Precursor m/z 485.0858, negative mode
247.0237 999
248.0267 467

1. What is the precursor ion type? [M+Cl]-
2. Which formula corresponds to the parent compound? C21H22O11
3. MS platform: Orbitrap ID-X
4. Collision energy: NCE 15%
